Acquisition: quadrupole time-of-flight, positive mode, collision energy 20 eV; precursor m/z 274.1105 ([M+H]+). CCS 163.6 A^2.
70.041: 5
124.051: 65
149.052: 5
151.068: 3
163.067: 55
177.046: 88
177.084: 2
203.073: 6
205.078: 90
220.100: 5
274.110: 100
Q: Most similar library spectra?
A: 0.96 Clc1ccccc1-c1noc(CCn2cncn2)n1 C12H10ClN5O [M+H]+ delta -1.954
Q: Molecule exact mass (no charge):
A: 273.1026
Q: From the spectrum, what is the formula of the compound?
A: C13H12FN5O
Q: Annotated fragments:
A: 205.078 C11H10FN2O+; 177.046 C9H6FN2O+; 163.067 C9H8FN2+
Q: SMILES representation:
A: Cc1ccc(-c2noc(CCn3cncn3)n2)c(F)c1
